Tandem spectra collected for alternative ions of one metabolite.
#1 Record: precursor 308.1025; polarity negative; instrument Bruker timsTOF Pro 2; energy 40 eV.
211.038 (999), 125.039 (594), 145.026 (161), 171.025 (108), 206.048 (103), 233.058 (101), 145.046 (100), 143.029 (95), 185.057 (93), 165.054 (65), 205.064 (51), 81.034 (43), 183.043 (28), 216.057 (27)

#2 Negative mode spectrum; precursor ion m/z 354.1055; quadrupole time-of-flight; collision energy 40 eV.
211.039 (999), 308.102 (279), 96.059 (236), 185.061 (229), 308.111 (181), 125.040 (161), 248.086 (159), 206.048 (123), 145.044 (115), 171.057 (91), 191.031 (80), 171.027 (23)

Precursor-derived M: 309.1098 from 308.1025 as [M-H]-, 309.1073 from 354.1055 as [M+HCOO]-.
Question: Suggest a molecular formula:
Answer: C15H14F3N3O
Question: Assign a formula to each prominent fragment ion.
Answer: from the [M+HCOO]- precursor, 308.102 C15H13F3N3O-; 211.039 C11H6F3O-; 206.048 C13H6N2O-; 191.031 C11H5F2O-; 125.040 C10H5-
Question: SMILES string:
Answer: Cn1cc(NC(=O)C2CC2c2ccccc2C(F)(F)F)cn1
Question: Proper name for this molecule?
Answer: N-(1-methyl-1H-pyrazol-4-yl)-2-[2-(trifluoromethyl)phenyl]cyclopropane-1-carboxamide
